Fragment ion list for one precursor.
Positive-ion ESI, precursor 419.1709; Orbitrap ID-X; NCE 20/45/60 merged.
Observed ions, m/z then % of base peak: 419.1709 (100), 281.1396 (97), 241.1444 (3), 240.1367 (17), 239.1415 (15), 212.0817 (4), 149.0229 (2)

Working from [M+H]+: M = 419.1709 - 1.0073 = 418.1636 Da.
Exam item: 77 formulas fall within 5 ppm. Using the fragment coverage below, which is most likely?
C18H23ClN8O2 +0.9 ppm, 100%
C23H22N4O4 -1.2 ppm, 100%
C17H23N8O3P +1.3 ppm, 100%
Equal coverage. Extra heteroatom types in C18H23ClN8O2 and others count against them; C23H22N4O4 stands (-1.2 ppm, RDBE 15).
Fragment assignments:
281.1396 C16H17N4O+, loss of C7H6O3
212.0817 C12H10N3O+, loss of C11H13NO3
Annotation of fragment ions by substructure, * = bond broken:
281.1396 *CC(=O)Nc1ccc(-c2ccc(N3CCCC3)nn2)cc1
212.0817 *CC(=O)Nc1ccc(-c2ccc(*)nn2)cc1
Everything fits O=C(COc1ccc2c(c1)OCO2)Nc1ccc(-c2ccc(N3CCCC3)nn2)cc1, a C23H22N4O4 molecule.
